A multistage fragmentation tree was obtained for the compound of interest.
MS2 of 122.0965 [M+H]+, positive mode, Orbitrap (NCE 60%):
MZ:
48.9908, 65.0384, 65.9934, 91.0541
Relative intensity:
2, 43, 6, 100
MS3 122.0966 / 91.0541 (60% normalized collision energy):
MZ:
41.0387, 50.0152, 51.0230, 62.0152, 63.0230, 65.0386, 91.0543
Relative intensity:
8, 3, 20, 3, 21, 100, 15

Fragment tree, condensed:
C8H12N+, minus CH5N gives C7H7+
Question: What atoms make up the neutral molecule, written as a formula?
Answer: C8H11N
Question: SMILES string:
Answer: c1cccc(CNC)c1
Question: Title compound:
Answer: N-methylbenzylamine
